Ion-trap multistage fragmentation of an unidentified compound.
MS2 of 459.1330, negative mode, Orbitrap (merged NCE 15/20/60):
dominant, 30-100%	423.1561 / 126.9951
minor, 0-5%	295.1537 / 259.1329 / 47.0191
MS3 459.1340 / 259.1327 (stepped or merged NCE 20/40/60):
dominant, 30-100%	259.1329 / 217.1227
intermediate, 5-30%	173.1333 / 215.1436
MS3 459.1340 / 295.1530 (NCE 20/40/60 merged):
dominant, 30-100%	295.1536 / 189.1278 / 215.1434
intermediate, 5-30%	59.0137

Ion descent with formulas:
C22H29Cl2O6-, minus C6H10Cl2O3 gives C16H19O3-
C22H29Cl2O6-, minus C6H6Cl2O gives C16H23O5-
1. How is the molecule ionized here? [M+Cl]-
2. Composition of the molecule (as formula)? C22H29ClO6
3. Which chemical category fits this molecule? Eicosanoids
4. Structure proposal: O=C(O)CCCC=CCC1C(O)CC(O)C1C=CC(O)COc1cccc(Cl)c1
5. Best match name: cloprostenol
